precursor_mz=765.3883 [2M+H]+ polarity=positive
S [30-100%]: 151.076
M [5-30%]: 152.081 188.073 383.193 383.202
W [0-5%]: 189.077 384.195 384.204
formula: C22H26N2O4
groups: amide, lactam, methoxy, benzene ring
smiles: c1(C(=O)N(CC)Cc2ccc(OC)c(OC)c2)ccc2c(c1)CCCC(=O)N2
instrument: Bruker timsTOF Pro 2
collision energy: 40 eV
ccs: 274.1
